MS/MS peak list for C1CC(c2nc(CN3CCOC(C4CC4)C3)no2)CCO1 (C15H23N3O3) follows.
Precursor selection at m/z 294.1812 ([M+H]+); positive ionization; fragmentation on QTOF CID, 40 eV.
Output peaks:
82.066 / 25 | 86.061 / 113 | 94.066 / 40 | 96.081 / 36 | 99.068 / 47 | 110.097 / 199 | 112.113 / 25 | 140.108 / 1000
